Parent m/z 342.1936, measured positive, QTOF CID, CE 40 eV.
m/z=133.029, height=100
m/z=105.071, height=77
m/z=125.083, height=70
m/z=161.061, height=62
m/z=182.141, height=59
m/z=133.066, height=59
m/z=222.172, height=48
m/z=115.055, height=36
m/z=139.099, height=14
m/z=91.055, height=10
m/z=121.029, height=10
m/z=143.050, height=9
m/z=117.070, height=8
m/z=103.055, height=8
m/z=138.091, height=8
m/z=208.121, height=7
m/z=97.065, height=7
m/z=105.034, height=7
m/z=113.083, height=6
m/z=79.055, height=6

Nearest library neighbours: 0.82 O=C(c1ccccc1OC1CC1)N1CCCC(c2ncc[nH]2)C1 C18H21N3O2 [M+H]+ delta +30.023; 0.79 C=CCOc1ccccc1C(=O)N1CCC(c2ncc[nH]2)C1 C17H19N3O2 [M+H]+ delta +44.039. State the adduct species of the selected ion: [M+H]+. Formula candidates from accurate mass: C12H29Cl2N7 (+0.5 ppm), C18H23N5O2 (+3.4 ppm), C14H29ClFN3O3 (-5.3 ppm); 31 CHNOPSFCl formulas within 10 ppm. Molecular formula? C18H23N5O2. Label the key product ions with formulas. 133.029 C8H5O2+; 125.083 C5H9N4+; 105.071 C8H9+. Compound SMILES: C=CCOc1ccccc1C(=O)N1CCN(c2nnc(C)n2C)CC1.
